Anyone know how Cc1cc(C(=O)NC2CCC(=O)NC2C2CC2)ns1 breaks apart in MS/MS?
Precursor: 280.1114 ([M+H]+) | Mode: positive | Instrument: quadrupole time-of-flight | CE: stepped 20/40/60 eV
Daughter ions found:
[93.0708,13] = C7H9+
[98.0068,35] = C4H4NS+
[110.0972,13] = C7H12N+
[126.0016,82] = C5H4NOS+
[138.0923,100] = C8H12NO+
[143.0280,13] = C5H7N2OS+
[235.0910,18] = C12H15N2OS+
[263.0862,22] = C13H15N2O2S+
